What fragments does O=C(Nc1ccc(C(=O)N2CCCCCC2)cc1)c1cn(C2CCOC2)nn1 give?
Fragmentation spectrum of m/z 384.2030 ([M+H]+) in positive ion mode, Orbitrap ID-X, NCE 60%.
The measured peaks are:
**intermediate [5-30%]** 71.0490 83.0854 98.0963 121.0283 126.0912 131.0603 132.0443 159.0552 187.0503 201.1023 229.1338 245.1287
**dominant [>30%]** 55.0542 120.0443 130.0287 146.0236
